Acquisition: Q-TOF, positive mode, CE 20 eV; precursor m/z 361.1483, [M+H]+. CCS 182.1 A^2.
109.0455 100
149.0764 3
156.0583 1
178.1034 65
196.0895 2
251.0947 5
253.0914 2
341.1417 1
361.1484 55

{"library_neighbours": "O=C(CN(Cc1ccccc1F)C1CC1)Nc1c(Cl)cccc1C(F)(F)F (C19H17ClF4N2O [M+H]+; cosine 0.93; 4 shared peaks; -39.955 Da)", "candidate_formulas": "C20H22ClFN2O (+1.5 ppm), C10H17FN10O4 (-2.2 ppm), C10H20N10O3S (-8.4 ppm); 85 CHNOPSFCl formulas within 10 ppm", "formula": "C20H22ClFN2O", "precursor_ion": "C20H23ClFN2O+", "fragments": "251.0947 C13H16ClN2O+, 178.1034 C11H13FN+, 109.0455 C7H6F+", "smiles": "Cc1cc(C)c(NC(=O)CN(Cc2ccc(F)cc2)C2CC2)c(Cl)c1"}
